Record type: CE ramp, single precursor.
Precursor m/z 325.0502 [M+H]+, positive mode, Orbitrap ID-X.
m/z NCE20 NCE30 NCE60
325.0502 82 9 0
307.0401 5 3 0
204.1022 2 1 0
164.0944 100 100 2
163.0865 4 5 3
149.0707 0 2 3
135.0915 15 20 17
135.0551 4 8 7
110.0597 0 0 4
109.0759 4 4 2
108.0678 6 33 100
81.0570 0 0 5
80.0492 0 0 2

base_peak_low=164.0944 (C9H12N2O+); base_peak_high=108.0678 (C6H8N2+)
{"formula": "C15H14Cl2N2O2", "smiles": "Cc1ccnc(NC(=O)C(C)Oc2ccc(Cl)cc2Cl)c1"}
